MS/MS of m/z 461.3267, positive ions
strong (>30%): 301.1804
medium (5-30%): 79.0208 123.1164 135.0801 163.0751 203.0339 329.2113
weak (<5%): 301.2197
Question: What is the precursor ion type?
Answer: [M+H-H2O]+
Question: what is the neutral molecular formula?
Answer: C28H46O6
Question: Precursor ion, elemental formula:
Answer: C28H45O5+
Question: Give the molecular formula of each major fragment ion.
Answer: 329.2113 C21H29O3+, 301.1804 C19H25O3+, 163.0751 C10H11O2+, 135.0801 C9H11O+, 123.1164 C9H15+
Question: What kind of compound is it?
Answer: Lipids and lipid-like molecules > Steroids and steroid derivatives > Bile acids, alcohols and derivatives
Question: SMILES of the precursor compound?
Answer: C1C(O)C(O)CC2(C)C1C(=O)C=C1C2CCC2(C)C(C(C)(O)C(O)CC(C)C(C)C)CCC12O
Question: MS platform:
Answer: Orbitrap ID-X
Question: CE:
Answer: NCE 30%
